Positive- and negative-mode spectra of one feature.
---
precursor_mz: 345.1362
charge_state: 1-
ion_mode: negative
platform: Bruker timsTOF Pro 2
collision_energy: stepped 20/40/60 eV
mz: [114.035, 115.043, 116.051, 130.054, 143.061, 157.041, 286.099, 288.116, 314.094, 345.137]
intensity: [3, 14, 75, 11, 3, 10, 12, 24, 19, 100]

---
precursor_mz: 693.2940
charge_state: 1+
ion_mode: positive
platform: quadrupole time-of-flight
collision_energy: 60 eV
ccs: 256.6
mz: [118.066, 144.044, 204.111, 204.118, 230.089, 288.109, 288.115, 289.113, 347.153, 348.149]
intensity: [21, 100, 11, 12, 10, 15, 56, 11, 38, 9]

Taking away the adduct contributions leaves 346.1435 from 345.1362 as [M-H]-; 346.1434 from 693.2940 as [2M+H]+.
1. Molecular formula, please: C20H18N4O2
2. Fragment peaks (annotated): from the [M-H]- precursor, 314.094 C19H12N3O2-, 288.116 C18H14N3O-, 286.099 C18H12N3O-, 116.051 C8H6N-, 115.043 C8H5N-
3. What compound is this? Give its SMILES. CNC(=O)Cn1ccc2ccc(NC(=O)c3ccc4cc[nH]c4c3)cc21
